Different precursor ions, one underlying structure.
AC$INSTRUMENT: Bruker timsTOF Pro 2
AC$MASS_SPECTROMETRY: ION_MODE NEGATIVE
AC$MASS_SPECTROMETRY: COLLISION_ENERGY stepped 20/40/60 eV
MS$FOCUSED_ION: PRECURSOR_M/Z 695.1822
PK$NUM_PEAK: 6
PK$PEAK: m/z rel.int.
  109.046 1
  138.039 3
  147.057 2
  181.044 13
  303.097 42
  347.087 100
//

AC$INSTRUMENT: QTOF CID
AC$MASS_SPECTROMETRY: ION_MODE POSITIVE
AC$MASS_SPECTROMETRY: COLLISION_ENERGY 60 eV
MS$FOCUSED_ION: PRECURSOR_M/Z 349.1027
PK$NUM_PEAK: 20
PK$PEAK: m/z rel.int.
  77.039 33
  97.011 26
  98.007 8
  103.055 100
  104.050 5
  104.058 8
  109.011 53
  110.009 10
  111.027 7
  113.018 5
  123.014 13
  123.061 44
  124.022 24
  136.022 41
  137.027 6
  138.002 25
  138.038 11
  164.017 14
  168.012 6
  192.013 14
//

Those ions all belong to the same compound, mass 348.0947 from 695.1822 as [2M-H]-, 348.0954 from 349.1027 as [M+H]+.
Formula: C17H17FN2O3S
Fragments: from the [2M-H]- precursor, 347.087 C17H16FN2O3S-; 181.044 C8H9N2OS-; 138.039 C7H8NS-
Smiles: O=C(O)C1CCC(=O)N(CCc2cccc(F)c2)C1c1cscn1
